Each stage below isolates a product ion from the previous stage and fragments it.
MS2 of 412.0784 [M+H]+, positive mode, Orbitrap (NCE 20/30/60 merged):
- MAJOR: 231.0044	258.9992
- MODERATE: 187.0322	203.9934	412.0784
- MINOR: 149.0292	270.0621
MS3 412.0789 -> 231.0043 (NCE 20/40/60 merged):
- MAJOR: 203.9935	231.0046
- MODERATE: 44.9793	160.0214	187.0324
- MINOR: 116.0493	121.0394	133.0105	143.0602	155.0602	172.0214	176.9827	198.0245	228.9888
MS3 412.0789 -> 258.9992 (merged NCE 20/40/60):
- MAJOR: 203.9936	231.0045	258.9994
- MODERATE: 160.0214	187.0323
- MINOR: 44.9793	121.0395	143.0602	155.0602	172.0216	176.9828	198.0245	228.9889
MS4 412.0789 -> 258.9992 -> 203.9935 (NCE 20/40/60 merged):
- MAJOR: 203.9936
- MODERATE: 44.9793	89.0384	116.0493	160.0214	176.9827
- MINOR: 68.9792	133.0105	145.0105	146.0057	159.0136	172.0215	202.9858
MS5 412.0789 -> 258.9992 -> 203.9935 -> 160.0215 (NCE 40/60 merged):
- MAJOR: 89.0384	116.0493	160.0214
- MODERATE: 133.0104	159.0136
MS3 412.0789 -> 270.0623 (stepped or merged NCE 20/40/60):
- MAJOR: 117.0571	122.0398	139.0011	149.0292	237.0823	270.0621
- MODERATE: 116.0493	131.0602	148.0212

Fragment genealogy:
C20H18N3O3S2+ -(C9H11NO3)-> C11H7N2S2+
C20H18N3O3S2+ -(C8H11NO2)-> C12H7N2OS2+ -(C2HNO)-> C10H6NS2+ -(CS)-> C9H6NS+
Q: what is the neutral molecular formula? C20H17N3O3S2
Putative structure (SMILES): s1cccc1-c1ccc2c(N)c(C(=O)Nc3cc(OC)ccc3OC)sc2n1
